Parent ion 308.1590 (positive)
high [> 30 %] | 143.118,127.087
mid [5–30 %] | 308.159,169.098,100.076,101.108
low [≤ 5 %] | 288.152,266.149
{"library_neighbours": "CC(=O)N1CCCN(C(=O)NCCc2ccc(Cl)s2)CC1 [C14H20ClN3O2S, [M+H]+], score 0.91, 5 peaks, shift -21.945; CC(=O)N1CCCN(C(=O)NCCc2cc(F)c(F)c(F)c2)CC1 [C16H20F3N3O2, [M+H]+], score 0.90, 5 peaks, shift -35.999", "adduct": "[M+H]+", "neutral_mass": "307.1508", "formula": "C13H20F3N3O2", "smiles": "CC(=O)N1CCCN(C(=O)NCC2(C(F)(F)F)CC2)CC1", "instrument": "Bruker timsTOF Pro 2", "collision_energy": "20 eV", "ccs": "160.5"}
